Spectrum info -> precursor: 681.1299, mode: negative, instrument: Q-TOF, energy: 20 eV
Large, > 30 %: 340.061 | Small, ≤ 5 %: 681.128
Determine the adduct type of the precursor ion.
[2M-H]-
Formula:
C13H15N3O6S
Calculated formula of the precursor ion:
C26H29N6O12S2-
For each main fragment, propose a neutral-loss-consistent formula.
340.061 C13H14N3O6S-
